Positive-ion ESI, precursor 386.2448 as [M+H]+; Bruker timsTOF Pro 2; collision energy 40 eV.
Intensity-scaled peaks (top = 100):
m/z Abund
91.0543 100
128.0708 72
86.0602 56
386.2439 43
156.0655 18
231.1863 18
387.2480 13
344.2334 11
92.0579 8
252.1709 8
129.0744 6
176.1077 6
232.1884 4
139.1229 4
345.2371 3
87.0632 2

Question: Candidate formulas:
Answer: C14H33ClFN7O2 (+1.8 ppm), C22H31N3O3 (+2.5 ppm), C12H35N9OS2 (-8.0 ppm); 44 CHNOPSFCl formulas within 10 ppm
Question: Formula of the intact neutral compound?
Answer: C22H31N3O3
Question: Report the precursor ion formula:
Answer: C22H32N3O3+
Question: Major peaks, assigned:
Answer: 231.1863 C15H23N2+, 156.0655 C7H10NO3+, 128.0708 C6H10NO2+, 91.0543 C7H7+, 86.0602 C4H8NO+
Question: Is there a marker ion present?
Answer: 91.0543 = benzyl/tropylium
Question: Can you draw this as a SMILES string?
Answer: CC(=O)N1CC(O)CC1C(=O)N1CCC2(CCN(Cc3ccccc3)CC2)C1
